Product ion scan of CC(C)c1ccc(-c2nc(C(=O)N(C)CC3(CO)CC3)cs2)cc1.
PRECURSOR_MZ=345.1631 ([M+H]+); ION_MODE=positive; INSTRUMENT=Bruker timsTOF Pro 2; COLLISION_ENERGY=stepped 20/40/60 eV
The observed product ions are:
# major [above 30% of base peak]
230.065 327.153 261.106
# moderate [5-30%]
202.069 160.023 345.164 130.066 248.075
# minor [below 5%]
243.096 158.097 187.046 116.050
Collision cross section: 188.1
